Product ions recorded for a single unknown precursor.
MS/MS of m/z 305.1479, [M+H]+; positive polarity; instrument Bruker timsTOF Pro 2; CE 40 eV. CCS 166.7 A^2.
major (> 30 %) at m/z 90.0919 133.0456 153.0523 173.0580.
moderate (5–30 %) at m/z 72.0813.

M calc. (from [M+H]+): 305.1479 - 1.0073 = 304.1406 Da
Accurate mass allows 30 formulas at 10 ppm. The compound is C14H19F3N2O2 (+2.5 ppm, 5 rings plus double bonds).
Formulas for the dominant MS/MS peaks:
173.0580 C9H8F3+, loss of C5H12N2O2
90.0919 C4H12NO+, loss of C10H8F3NO
72.0813 C4H10N+, loss of C10H10F3NO2
Possible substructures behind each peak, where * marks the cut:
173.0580 *C(C)c1ccc(C(F)(F)F)cc1
90.0919 *NC(CC)CO
72.0813 *CC(CC)N*
Confirmed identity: 3-(1-hydroxybutan-2-yl)-1-[(1R)-1-[4-(trifluoromethyl)phenyl]ethyl]urea, C14H19F3N2O2, CCC(CO)NC(=O)NC(C)c1ccc(C(F)(F)F)cc1
